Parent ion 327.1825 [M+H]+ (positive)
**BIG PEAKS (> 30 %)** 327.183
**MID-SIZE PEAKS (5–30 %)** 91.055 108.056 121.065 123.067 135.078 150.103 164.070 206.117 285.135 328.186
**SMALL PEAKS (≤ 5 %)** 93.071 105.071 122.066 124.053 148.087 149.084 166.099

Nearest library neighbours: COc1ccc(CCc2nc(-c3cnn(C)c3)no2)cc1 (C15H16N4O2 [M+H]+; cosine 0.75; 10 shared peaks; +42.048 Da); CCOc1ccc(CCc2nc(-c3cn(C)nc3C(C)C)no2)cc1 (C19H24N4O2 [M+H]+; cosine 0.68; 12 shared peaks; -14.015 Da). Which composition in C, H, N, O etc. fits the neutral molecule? C18H22N4O2. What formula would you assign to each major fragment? 123.067 C5H7N4+, 121.065 C8H9O+, 91.055 C7H7+. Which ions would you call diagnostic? 91.055 = benzyl/tropylium. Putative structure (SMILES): COc1ccccc1CCc1nc(-c2cn(C)nc2C(C)C)no1. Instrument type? Bruker timsTOF Pro 2. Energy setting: 20/40/60 eV combined. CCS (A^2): 185.8.
